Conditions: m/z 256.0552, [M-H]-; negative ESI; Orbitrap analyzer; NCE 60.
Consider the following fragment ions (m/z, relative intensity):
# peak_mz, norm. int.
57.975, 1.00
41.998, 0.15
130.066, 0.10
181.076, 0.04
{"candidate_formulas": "C13H11N3OS (+0.8 ppm), C9H14ClF2NO3 (-2.1 ppm), C12H13ClFNO2 (+2.3 ppm), C8H6F3N7 (-4.7 ppm); 10 CHNOPSFCl formulas within 5 ppm", "formula": "C13H11N3OS", "groups": "benzene ring; imidazole", "smiles": "CC1=Nc2ccccc2C1=Cc1[nH]c(=S)[nH]c1O", "name": "PKG drug G1"}
